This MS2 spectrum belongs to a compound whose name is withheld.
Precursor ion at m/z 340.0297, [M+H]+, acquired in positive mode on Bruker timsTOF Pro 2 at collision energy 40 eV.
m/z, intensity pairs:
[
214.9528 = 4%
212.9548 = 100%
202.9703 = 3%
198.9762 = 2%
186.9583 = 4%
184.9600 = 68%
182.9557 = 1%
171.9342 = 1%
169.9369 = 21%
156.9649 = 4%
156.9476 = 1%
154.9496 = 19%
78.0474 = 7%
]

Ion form [M+H]+; neutral M computed as 340.0297 - 1.0073 = 339.0224.
Elemental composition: C13H14BrN3O3, +1.7 ppm, RDBE 8.
Working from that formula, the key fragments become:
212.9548 C8H6BrO2+, loss of C5H9N3O
184.9600 C7H6BrO+, loss of C6H9N3O2
156.9649 C6H6Br+, loss of C7H9N3O3
154.9496 C6H4Br+, loss of C7H11N3O3
78.0474 C6H6+, loss of C7H9BrN3O3
Fragmentation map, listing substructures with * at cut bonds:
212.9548 *C(=O)c1cc(Br)cc(OC)c1
184.9600 *c1cc(Br)cc(OC)c1
156.9649 *c1cc(*)cc(Br)c1
154.9496 *c1cc(*)cc(Br)c1
Answer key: 3-bromo-5-methoxy-N-methyl-N-[(5-methyl-1,2,4-oxadiazol-3-yl)methyl]benzamide (C13H14BrN3O3); SMILES COc1cc(Br)cc(C(=O)N(C)Cc2noc(C)n2)c1
